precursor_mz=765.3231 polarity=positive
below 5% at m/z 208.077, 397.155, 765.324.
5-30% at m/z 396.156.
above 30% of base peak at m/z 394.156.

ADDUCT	[2M+Na]+
FORMULA	C20H25N3O2S
PRECURSOR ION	C40H50N6NaO4S2+
SMILES	C=CCn1c(SCC(=O)N2CCCCC2CC)nc2ccccc2c1=O
INSTRUMENT	Bruker timsTOF Pro 2
COLLISION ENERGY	20/40/60 eV combined
CCS	265.3
